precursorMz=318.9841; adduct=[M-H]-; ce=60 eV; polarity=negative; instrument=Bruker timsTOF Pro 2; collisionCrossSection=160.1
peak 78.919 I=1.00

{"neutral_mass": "319.9909", "formula": "C12H9BrN4O2", "precursor_ion": "C12H8BrN4O2-", "diagnostic_ions": "78.919 = bromide", "smiles": "Cn1[nH]cc2c(=NC(=O)c3ccoc3Br)ccnc1-2", "name": "2-bromo-N-{1-methyl-1H,2H,4H-pyrazolo[3,4-b]pyridin-4-ylidene}furan-3-carboxamide"}
